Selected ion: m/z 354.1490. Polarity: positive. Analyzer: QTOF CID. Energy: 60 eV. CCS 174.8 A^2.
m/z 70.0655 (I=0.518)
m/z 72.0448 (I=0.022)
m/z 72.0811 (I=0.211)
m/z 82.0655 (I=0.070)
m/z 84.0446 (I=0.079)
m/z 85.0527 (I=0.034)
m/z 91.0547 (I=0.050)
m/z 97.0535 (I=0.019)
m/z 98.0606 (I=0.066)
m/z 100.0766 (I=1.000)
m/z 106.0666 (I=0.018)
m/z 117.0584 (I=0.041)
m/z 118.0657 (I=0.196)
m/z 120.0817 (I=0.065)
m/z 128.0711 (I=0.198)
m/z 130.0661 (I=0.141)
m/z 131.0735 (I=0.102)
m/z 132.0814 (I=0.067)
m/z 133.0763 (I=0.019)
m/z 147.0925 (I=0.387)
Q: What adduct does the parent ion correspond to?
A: [M+H]+
Q: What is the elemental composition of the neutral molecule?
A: C16H23N3O4S
Q: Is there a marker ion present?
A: 100.0766 = methylene-morpholinium
Q: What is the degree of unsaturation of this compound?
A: 7
Q: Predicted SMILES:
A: CN1CCOC(C(=O)N2CCN(S(C)(=O)=O)c3ccccc3C2)C1
